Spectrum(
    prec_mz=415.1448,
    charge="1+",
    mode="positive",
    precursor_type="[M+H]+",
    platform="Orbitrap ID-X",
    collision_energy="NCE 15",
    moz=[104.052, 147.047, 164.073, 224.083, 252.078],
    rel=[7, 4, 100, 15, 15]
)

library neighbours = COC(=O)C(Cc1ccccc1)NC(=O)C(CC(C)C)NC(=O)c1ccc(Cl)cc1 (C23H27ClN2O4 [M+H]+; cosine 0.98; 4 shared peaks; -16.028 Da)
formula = C19H27ClN2O4S
